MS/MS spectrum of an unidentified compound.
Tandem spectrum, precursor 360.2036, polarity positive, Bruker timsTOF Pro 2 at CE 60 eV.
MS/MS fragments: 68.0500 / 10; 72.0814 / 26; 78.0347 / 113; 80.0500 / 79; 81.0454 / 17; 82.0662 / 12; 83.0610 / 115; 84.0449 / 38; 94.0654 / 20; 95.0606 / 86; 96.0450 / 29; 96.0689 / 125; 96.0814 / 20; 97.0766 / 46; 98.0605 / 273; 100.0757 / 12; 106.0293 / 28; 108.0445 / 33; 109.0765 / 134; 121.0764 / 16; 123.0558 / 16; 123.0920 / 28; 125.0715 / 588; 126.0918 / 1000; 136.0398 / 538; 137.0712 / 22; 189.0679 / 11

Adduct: [M+H]+
Neutral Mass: 359.1957
Precursor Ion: C18H26N5O3+
Fragments: 136.0398 C7H6NO2+, 126.0918 C7H12NO+, 125.0715 C6H9N2O+, 109.0765 C6H9N2+, 98.0605 C5H8NO+
Formula: C18H25N5O3
Rdbe: 9
Groups: amide; methoxy; tertiary amine; pyridine; morpholine; imidazole
Smiles: CCN1CCOC(CNC(=O)c2cccnc2OC)C1c1cncn1C
